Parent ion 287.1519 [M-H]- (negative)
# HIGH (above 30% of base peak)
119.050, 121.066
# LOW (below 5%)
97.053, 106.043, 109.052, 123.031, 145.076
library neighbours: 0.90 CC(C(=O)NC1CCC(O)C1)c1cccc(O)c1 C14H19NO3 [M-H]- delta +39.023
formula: C15H20N4O2
fragments: 121.066 C8H9O-, 119.050 C8H7O-, 97.053 C3H5N4-
smiles: CCn1nc(C)nc1NC(=O)COc1ccc(C)c(C)c1
instrument: Bruker timsTOF Pro 2
collision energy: 60 eV
ccs: 175.5
